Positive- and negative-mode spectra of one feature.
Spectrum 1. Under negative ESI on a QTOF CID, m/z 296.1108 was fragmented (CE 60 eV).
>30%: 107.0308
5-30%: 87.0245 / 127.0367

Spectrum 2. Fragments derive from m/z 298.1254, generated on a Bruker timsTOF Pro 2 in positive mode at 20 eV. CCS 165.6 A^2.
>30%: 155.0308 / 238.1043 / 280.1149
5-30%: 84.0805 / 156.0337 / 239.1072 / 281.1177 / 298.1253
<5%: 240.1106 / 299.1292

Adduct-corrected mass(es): 297.1181 from 296.1108 as [M-H]-; 297.1181 from 298.1254 as [M+H]+.
{"formula": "C15H17F2NO3", "fragments": "from the [M-H]- precursor, 127.0367 C7H5F2-; 107.0308 C7H4F-; 87.0245 C7H3-", "smiles": "O=C(O)CC1CCCCN1C(=O)c1ccc(C(F)F)cc1"}
